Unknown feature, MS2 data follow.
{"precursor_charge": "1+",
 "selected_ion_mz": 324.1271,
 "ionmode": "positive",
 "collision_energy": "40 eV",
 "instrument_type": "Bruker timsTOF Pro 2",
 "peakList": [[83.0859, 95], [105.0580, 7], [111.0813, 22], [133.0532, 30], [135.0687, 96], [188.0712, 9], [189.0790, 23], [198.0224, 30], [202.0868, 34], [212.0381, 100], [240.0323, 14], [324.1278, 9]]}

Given [M+H]+, one obtains M = 324.1271 - 1.0073 = 323.1198 Da.
Of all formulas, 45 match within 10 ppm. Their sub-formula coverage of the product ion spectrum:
C16H21NO4S +2.1 ppm, 100%
C11H22ClN5O2S +4.8 ppm, 95%
C17H14FN5O +4.9 ppm, 97%
Fragment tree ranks C16H21NO4S first (+2.1 ppm, RDBE 7).
Observed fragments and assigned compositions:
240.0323 C10H10NO4S+, loss of C6H12
212.0381 C9H10NO3S+, loss of C7H12O
202.0868 C12H12NO2+, loss of C4H10O2S
198.0224 C8H8NO3S+, loss of C8H14O
189.0790 C11H11NO2+, loss of C5H11O2S
135.0687 C8H9NO+, loss of C8H13O3S
133.0532 C8H7NO+, loss of C8H15O3S
111.0813 C7H11O+, loss of C9H11NO3S
83.0859 C6H11+, loss of C10H11NO4S
These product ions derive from C=C(C)CC(C)C(=O)N1CCOc2ccc(S(C)(=O)=O)cc21, molecular formula C16H21NO4S.
